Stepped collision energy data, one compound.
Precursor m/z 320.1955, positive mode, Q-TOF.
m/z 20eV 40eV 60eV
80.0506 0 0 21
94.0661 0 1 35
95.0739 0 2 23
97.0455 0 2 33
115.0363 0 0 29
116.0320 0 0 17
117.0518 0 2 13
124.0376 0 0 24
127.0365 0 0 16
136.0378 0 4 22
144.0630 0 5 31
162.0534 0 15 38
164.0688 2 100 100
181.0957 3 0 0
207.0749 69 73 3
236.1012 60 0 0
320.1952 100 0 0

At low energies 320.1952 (C15H25F3N3O+) dominates the spectrum; 164.0688 (C7H9F3N+) does so at high energies.
Adduct: [M+H]+
Formula: C15H24F3N3O
Smiles: CC1(C)CN(C(=O)NCC23CNCC2(C(F)(F)F)C3)C1(C)C
